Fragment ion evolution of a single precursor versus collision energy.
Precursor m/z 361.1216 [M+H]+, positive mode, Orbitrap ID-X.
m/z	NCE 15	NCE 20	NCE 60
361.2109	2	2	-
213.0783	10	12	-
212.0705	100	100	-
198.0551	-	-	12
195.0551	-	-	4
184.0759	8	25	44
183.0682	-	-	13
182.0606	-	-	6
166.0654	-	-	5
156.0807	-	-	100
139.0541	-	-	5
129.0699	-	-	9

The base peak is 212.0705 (C13H10NO2+) when the collision energy is low and 156.0807 (C11H10N+) when it is high.
{"fragments": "213.0783 C13H11NO2+, 212.0705 C13H10NO2+, 198.0551 C12H8NO2+, 184.0759 C12H10NO+, 156.0807 C11H10N+", "formula": "C18H20N2O4S", "smiles": "COc1cc2c(cc1NS(=O)(=O)N1CCCCC1)oc1ccccc12"}
